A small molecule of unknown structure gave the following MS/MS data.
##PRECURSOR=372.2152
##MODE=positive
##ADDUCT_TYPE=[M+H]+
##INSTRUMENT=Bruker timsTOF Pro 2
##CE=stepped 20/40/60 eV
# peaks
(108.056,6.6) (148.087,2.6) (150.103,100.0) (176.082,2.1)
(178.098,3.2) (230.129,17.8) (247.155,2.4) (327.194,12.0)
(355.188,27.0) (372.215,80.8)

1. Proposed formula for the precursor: C18H26N7O2+
2. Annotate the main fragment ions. 355.188 C18H23N6O2+, 327.194 C17H23N6O+, 230.129 C13H16N3O+, 178.098 C9H12N3O+, 150.103 C8H12N3+, 108.056 C5H6N3+
3. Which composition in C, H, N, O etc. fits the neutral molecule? C18H25N7O2
4. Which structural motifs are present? amide, lactam, tertiary amine, piperidine, pyrazole
5. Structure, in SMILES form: N1(c2cnn(C)c2)CCCC(N2CCCC(c3cc(C(N)=O)[nH]n3)C2)C1=O
